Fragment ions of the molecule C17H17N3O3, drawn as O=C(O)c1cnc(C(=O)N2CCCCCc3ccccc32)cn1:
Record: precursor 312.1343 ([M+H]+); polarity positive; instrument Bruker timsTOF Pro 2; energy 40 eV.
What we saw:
79.030 48 C4H3N2+
95.024 36 C4H3N2O+
118.066 28 C8H8N+
123.019 100 C5H3N2O2+
129.070 36 C10H9+
132.082 25 C9H10N+
144.094 47 C11H12+
146.097 30 C10H12N+
161.120 35 C11H15N+
170.097 26 C12H12N+
184.087 24 C11H10N3+
185.072 68
188.107 31 C12H14NO+
195.056 53 C12H7N2O+
208.088 28 C13H10N3+
212.083 60 C12H10N3O+
CCS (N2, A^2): 171.3
